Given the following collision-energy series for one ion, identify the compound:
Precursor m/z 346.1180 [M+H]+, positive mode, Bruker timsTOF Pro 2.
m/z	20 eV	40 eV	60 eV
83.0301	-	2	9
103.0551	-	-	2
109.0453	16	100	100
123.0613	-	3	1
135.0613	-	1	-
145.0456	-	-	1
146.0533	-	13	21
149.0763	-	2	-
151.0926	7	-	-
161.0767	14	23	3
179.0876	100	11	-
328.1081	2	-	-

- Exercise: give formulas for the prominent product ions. 109.0453 C7H6F+
- Suggest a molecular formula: C15H15F4N3O2
- In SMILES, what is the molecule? CC(CC(=O)NCc1nc(C(F)(F)F)no1)Cc1cccc(F)c1
